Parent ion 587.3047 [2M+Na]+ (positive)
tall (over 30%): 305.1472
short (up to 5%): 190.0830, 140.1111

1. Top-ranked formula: C14H22N2O4
2. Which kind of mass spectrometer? Bruker timsTOF Pro 2
3. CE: stepped 20/40/60 eV
4. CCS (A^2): 223.6
